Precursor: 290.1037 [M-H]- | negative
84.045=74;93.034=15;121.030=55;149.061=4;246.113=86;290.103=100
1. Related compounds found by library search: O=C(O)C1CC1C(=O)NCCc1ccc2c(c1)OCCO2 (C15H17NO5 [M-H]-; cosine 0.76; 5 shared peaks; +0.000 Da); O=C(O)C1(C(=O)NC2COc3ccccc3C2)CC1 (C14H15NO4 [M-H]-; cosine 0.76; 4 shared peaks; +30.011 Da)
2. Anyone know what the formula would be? C15H17NO5
3. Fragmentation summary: 246.113 C14H16NO3-, 149.061 C9H9O2-, 121.030 C7H5O2-, 93.034 C6H5O-, 84.045 C4H6NO-
4. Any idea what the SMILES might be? O=C(O)C1(C(=O)NCCc2ccc3c(c2)OCCO3)CC1
5. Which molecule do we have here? 1-{[2-(2,3-dihydro-1,4-benzodioxin-6-yl)ethyl]carbamoyl}cyclopropane-1-carboxylic acid
6. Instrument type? Bruker timsTOF Pro 2
7. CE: 20/40/60 eV combined
8. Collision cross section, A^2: 173.7
